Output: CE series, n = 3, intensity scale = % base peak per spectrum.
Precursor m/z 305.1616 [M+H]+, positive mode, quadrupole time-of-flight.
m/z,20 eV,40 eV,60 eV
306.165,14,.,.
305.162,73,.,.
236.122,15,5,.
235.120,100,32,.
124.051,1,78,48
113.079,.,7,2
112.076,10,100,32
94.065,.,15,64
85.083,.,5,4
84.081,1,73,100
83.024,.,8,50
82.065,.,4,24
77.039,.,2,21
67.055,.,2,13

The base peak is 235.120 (C11H15N4O2+) when the collision energy is low and 84.081 (C5H10N+) when it is high.
FORMULA: C15H20N4O3
SMILES: Cc1nc(-c2noc(C3CCN(C(=O)C(C)C)CC3)n2)co1
